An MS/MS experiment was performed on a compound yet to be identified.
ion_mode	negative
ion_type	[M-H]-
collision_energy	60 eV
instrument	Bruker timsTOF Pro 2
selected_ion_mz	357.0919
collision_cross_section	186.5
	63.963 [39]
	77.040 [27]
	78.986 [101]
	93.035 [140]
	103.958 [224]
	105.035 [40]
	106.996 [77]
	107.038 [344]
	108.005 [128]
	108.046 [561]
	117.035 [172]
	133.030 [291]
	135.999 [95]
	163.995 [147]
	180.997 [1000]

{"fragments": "180.997 C8H5O3S-, 163.995 C8H4O2S-, 133.030 C8H5O2-, 117.035 C8H5O-, 108.046 C6H6NO-, 108.005 C6H4S-, 107.038 C6H5NO-, 93.035 C6H5O-", "formula": "C18H18N2O4S", "rdbe": "11", "groups": "amide; nitrile; benzene ring", "smiles": "CS(=O)(=O)c1ccccc1C(=O)Nc1cccc(OCCCC#N)c1"}
